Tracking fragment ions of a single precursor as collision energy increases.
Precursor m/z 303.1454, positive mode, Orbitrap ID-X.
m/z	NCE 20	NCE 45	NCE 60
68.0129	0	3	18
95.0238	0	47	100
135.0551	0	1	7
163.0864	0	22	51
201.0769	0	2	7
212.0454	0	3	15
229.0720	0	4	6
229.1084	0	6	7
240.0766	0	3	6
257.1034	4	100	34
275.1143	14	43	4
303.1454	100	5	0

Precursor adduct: [M+H]+
Identify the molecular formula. C15H18N4O3
Compound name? ethyl 4-amino-2-(4-ethoxyanilino)-5-pyrimidinecarboxylate
What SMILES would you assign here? CCOC(=O)c1cnc(Nc2ccc(OCC)cc2)nc1N
